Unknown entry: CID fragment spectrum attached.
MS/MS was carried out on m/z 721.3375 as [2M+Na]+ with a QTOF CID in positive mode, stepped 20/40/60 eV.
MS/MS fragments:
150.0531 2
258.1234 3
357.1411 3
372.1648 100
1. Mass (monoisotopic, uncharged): 349.1750
2. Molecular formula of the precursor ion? C32H46N10NaO8+
3. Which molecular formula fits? C16H23N5O4
4. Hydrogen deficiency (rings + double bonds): 8
5. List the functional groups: amide, alcohol, pyrrolidine, pyrazole
6. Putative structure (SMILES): Cc1nn(C)c(C)c1OCC(=O)N1CC(O)C(Oc2cnn(C)c2)C1
